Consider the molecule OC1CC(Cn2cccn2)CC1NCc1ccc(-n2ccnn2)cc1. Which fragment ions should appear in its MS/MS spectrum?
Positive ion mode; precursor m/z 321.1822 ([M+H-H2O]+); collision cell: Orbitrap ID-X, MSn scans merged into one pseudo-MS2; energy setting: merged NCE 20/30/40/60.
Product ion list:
strong (>30%): 89.0385 90.0463 130.0649
medium (5-30%): 63.0230 69.0444 79.0540 103.0540 321.1813
